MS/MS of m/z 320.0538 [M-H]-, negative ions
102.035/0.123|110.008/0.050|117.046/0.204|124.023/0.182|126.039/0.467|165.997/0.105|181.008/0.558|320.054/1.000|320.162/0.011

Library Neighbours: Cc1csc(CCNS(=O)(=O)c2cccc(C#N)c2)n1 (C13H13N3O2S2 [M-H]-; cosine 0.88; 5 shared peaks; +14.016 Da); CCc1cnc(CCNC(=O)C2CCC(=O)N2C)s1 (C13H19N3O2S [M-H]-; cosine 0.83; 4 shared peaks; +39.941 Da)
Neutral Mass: 321.0606
Candidate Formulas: C14H15N3O2S2 (+1.6 ppm), C9H10F3N7OS (-2.8 ppm), C13H11F4NO4 (-4.2 ppm), C10H15N3O7S (-6.2 ppm); 74 CHNOPSFCl formulas within 10 ppm
Formula: C14H15N3O2S2
Groups: nitrile; sulfonamide; benzene ring; thiazole
Smiles: CCc1cnc(CCNS(=O)(=O)c2cccc(C#N)c2)s1
Instrument: Bruker timsTOF Pro 2
Collision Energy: stepped 20/40/60 eV
Ccs: 173.6
